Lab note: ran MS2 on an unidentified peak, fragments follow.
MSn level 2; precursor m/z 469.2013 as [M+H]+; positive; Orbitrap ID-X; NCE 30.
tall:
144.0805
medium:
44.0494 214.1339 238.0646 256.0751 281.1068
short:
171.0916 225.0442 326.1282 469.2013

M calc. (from [M+H]+): 469.2013 - 1.0073 = 468.1940 Da
Neutral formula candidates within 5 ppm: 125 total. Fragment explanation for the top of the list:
C26H24F4N4 +0.7 ppm, 100%
C23H28N6O3S -0.7 ppm, 100%
C24H21FN10 +1.2 ppm, 100%
C21H22F2N10O -1.3 ppm, 100%
C17H29N10O2PS +1.5 ppm, 100%
C23H28N6O3S and C26H24F4N4 explain the fragments about equally well. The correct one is C23H28N6O3S (-0.7 ppm, RDBE 13).
Annotated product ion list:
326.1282 C13H20N5O3S+, loss of C10H9N
281.1068 C12H17N4O2S+, loss of C11H12N2O
238.0646 C10H12N3O2S+, loss of C13H17N3O
214.1339 C13H16N3+, loss of C10H13N3O3S
144.0805 C10H10N+, loss of C13H19N5O3S
44.0494 C2H6N+, loss of C21H23N5O3S
Parts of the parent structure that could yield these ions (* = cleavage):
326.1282 *NC(=O)CN(C)S(=O)(=O)c1ccc2c(c1)nnn2C(C)CC
281.1068 *CN(C)S(=O)(=O)c1ccc2c(c1)nnn2C(C)CC
238.0646 *S(=O)(=O)c1ccc2c(c1)nnn2C(C)CC
144.0805 *CCc1c[nH]c2ccccc12
With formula C23H28N6O3S, the structure that explains the spectrum is n1(C(C)CC)nnc2cc(S(=O)(=O)N(C)CC(=O)NCCc3c[nH]c4ccccc34)ccc21.
